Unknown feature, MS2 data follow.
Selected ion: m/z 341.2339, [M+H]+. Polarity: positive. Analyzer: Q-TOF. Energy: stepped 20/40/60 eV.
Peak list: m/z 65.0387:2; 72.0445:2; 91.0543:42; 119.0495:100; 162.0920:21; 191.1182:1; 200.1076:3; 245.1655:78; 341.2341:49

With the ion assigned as [M+H]+, the free molecule has mass 341.2339 - 1.0073 = 340.2266.
Mass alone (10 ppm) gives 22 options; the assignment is C20H28N4O, error +0.9 ppm, RDBE 9.
Going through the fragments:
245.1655 C15H21N2O+, loss of C5H8N2
162.0920 C10H12NO+, loss of C10H17N3
119.0495 C8H7O+, loss of C12H22N4
91.0543 C7H7+, loss of C13H22N4O; benzyl/tropylium
Conclusion: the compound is Cc1cc(C)n(CC2CCCN2Cc2cccc(C(=O)N(C)C)c2)n1, formula C20H28N4O.
